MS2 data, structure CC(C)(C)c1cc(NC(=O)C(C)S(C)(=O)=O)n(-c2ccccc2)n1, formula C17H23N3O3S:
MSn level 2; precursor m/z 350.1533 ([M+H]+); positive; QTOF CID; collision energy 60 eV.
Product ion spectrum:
peak 105.0697 14
peak 124.0871 100
peak 131.0606 15
peak 139.1106 13
peak 158.0716 17 "C9H8N3+"
peak 166.0981 11 "C8H12N3O+"
peak 200.1185 15 "C12H14N3+"
peak 214.1343 15 "C13H16N3+"
Ion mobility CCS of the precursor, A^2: 185.7
